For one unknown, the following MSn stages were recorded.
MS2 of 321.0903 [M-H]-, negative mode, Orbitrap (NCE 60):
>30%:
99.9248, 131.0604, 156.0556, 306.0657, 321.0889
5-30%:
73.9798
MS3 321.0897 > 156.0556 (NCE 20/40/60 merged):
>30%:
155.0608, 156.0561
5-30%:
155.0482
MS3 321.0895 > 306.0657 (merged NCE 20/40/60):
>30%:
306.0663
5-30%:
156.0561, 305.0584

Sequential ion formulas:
C18H14ClN4- -(CH3)-> C17H11ClN4-
Give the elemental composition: C18H15ClN4
Canonical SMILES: Cc1cc2c(cc1Cl)Nc1cc(-c3ccccc3)nnc1N2C
